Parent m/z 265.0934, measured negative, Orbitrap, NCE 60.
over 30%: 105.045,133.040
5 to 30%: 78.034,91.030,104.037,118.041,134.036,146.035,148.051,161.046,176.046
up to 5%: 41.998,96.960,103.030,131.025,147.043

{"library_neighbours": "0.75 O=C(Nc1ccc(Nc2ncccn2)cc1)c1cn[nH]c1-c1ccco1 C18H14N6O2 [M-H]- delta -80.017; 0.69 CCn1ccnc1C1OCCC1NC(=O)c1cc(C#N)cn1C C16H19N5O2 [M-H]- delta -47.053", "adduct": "[M-H]-", "neutral_mass": "266.1015", "formula": "C11H14N4O4", "fragments": "176.046 C8H6N3O2-; 146.035 C7H4N3O-; 134.036 C6H4N3O-; 133.040 C7H5N2O-; 118.041 C6H4N3-", "diagnostic_ions": "41.998 = cyanate", "rdbe": "7", "class": "Organoheterocyclic compounds > Pyrrolopyrimidines", "smiles": "O=c1nc[nH]c2c(C3NC(CO)C(O)C3O)c[nH]c12", "name": "Forodesine"}
